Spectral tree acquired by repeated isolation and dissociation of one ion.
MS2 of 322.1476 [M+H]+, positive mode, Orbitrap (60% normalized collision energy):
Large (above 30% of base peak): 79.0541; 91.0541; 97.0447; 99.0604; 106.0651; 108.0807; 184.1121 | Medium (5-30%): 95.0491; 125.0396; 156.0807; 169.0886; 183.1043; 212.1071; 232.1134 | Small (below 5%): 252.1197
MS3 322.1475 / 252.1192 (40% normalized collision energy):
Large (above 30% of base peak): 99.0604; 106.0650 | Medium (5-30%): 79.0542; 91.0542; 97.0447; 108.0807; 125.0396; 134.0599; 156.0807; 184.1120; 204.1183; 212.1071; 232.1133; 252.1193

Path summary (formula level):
C15H18F2N5O+, minus CH2N4 gives C14H16F2NO+
{"formula": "C15H17F2N5O", "smiles": "c1cc(Cc2nn[nH]n2)cc(NC(=O)C2CCCC(F)(F)C2)c1"}
